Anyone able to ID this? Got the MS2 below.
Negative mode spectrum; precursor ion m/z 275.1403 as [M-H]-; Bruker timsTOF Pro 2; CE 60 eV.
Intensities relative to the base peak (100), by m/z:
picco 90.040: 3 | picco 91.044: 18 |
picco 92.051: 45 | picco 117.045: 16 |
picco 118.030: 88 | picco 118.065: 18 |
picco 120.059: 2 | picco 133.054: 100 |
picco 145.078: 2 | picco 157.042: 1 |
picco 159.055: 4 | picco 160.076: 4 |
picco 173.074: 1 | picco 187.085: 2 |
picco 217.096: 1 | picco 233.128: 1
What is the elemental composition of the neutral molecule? C15H20N2O3
Output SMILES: O=C(c1ccc(NC(C)=O)cc1)N1C(C)COCC1C
